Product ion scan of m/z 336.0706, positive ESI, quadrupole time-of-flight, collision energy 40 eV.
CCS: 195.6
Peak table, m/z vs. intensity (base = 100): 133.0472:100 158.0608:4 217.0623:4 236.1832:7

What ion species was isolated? [M+H]+
Neutral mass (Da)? 335.0628
Possible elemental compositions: C16H14FNO4S (+1.7 ppm), C8H19ClN3O7P (-4.7 ppm), C8H10F5N5O4 (-5.9 ppm), C9H23ClN3O2PS2 (-7.3 ppm), C10H13N3O10 (+9.6 ppm); 89 CHNOPSFCl formulas within 10 ppm
What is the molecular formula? C16H14FNO4S
What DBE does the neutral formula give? 10
Which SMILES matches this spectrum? O=C(O)C1COCCN1C(=O)c1ccc(-c2ccccc2F)s1
What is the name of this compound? 4-[5-(2-fluorophenyl)thiophene-2-carbonyl]morpholine-3-carboxylic acid
